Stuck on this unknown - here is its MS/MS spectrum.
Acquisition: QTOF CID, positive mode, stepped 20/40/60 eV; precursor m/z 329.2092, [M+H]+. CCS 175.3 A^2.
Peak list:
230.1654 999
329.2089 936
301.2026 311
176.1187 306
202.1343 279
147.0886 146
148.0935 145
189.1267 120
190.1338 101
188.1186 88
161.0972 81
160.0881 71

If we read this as [M+H]+, the neutral should be 329.2092 - 1.0073 = 328.2019 Da.
Candidates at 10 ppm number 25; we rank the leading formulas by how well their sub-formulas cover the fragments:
C17H24N6O +2.3 ppm, 89%
C10H29N6O4P +9.5 ppm, 71%
C12H24F4N6 +6.3 ppm, 59%
C12H30FN4O3P -6.2 ppm, 51%
C14H25FN6O2 -1.2 ppm, 43%
With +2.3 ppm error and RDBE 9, C17H24N6O fits the fragments better than the alternatives.
Assign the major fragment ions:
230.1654 C14H20N3+, loss of C3H5N3O
202.1343 C12H16N3+, loss of C5H9N3O
190.1338 C11H16N3+, loss of C6H9N3O
188.1186 C11H14N3+, loss of C6H11N3O
176.1187 C10H14N3+, loss of C7H11N3O
160.0881 C9H10N3+, loss of C8H15N3O
Our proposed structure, Cc1cc(N2CCCC(n3cc(CO)nn3)C2)nc(CC2CC2)n1, matches the formula C17H24N6O.
